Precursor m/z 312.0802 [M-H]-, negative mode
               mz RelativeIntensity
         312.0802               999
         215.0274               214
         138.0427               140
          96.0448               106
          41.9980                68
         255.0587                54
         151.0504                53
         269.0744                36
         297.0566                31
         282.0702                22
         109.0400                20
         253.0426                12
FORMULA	C16H15N3O2S
SMILES	Cc1noc(C)c1C(=O)NCc1ccnc(-c2cccs2)c1
INSTRUMENT	Orbitrap ID-X
COLLISION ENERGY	NCE 20
